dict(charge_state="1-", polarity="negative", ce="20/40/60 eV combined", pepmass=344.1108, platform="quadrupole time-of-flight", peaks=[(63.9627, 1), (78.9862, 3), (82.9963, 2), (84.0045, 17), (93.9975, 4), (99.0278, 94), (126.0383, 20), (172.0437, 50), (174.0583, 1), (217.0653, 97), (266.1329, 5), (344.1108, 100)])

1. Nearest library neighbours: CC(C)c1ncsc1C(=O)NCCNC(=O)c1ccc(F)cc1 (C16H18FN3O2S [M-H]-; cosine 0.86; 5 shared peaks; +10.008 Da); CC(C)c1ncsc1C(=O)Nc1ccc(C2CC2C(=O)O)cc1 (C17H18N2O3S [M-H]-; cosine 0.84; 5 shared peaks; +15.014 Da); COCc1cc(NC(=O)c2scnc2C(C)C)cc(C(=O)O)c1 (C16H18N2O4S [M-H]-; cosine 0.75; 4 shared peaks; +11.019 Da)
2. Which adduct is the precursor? [M-H]-
3. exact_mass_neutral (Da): 345.1181
4. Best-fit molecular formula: C14H23N3O3S2
5. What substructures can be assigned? amide, sulfonamide, thiazole
6. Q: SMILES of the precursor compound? CC(C)c1ncsc1C(=O)NC1CCCC1CNS(C)(=O)=O
